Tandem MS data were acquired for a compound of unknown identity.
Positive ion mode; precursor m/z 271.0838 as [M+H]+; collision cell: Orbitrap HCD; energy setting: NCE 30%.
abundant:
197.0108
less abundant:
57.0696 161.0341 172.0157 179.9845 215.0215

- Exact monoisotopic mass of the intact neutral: 270.0771
- Can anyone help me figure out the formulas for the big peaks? 215.0215 C8H8ClN2O3+, 197.0108 C8H6ClN2O2+, 179.9845 C8H3ClNO2+, 172.0157 C7H7ClNO2+, 161.0341 C8H5N2O2+, 57.0696 C4H9+
- Suggest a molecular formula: C12H15ClN2O3
- Ring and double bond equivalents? 6
- Substructures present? carboxylic acid; urea; benzene ring; aryl chloride
- SMILES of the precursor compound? CC(C)(C)NC(=O)Nc1cc(C(=O)O)ccc1Cl
